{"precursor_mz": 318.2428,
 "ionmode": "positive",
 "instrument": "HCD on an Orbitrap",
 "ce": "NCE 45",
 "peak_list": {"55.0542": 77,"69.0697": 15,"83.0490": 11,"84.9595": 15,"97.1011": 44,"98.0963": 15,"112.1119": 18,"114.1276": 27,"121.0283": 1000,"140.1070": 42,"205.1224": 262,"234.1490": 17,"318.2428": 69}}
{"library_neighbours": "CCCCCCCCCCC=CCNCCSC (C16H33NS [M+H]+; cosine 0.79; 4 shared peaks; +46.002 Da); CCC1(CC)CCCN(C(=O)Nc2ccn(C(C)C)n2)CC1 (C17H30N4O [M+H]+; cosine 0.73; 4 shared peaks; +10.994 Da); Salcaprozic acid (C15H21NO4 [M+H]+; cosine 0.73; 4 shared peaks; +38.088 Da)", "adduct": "[M+H]+", "formula": "C20H31NO2", "smiles": "CCCCCCOc1ccc(C(=O)N2CC(C)CC(C)C2)cc1"}
